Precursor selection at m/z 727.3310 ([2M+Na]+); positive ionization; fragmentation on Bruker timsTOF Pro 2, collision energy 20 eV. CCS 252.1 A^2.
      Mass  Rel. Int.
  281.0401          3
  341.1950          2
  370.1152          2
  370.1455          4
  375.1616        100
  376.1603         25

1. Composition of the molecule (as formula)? C17H22F2N4O2
2. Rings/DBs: 8
